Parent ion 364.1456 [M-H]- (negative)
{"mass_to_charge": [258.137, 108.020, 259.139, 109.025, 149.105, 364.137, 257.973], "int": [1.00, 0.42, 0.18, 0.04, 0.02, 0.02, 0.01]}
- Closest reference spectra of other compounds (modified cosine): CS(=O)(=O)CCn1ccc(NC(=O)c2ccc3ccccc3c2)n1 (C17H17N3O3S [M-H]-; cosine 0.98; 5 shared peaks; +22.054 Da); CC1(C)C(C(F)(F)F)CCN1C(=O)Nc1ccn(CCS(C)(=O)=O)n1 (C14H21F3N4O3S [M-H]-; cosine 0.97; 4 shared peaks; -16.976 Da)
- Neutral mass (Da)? 365.1522
- Formulas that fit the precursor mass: C16H23N5O3S (+2.0 ppm), C13H27ClF3N3OS (+3.6 ppm), C10H24N9O2PS (+4.8 ppm), C16H28FNO3S2 (+9.3 ppm); 70 CHNOPSFCl formulas within 10 ppm
- Molecular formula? C16H23N5O3S
- Parent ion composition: C16H22N5O3S-
- Deduced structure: CS(=O)(=O)CCn1ccc(NC(=O)c2cc(C3CCCCC3)n[nH]2)n1
- Give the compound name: 3-cyclohexyl-N-[1-(2-methanesulfonylethyl)-1H-pyrazol-3-yl]-1H-pyrazole-5-carboxamide
- Instrument: Bruker timsTOF Pro 2
- CE: stepped 20/40/60 eV
- CCS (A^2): 205.7
